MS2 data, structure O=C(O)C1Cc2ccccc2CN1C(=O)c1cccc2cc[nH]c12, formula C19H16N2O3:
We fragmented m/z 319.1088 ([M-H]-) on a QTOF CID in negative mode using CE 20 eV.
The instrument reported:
strong (>30%): 319.110 275.119
medium (5-30%): 257.109 160.040
weak (<5%): 116.051
